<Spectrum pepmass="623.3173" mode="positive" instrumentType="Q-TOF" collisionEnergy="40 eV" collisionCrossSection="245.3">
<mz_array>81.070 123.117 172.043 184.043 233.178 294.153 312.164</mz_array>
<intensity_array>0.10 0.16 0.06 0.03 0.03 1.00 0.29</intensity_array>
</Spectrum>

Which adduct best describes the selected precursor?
[2M+H]+
Elemental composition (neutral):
C16H25NO3S
Please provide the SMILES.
CS(=O)(=O)c1ccc(NCCCC2CCCCC2O)cc1
Title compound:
2-{3-[(4-methanesulfonylphenyl)amino]propyl}cyclohexan-1-ol
